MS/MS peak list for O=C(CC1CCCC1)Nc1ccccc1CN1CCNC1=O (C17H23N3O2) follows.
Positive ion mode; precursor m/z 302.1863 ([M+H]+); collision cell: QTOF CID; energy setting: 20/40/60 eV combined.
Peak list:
(106.0660, 100.0) "C7H8N+"
(192.1140, 22.1) "C10H14N3O+"
(99.0561, 21.1) "C4H7N2O+"
(216.1390, 8.5) "C14H18NO+"
(83.0858, 6.8) "C6H11+"
(302.1867, 4.8) "C17H24N3O2+"
(79.0546, 2.7) "C6H7+"
(77.0388, 2.4) "C6H5+"
